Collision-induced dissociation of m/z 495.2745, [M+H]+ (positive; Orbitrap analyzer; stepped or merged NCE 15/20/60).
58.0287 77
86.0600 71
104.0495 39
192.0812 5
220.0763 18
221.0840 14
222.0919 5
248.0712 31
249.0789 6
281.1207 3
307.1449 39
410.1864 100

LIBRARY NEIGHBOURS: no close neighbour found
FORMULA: C31H34N4O2
FRAGMENTS: 410.1864 C26H24N3O2+; 248.0712 C16H10NO2+; 104.0495 C7H6N+; 86.0600 C4H8NO+; 58.0287 C2H4NO+
SMILES: CCN(C)C(=O)c1ccc2c(C(=Nc3ccc(CN4CCCCC4)cc3)c3ccccc3)c(O)[nH]c2c1
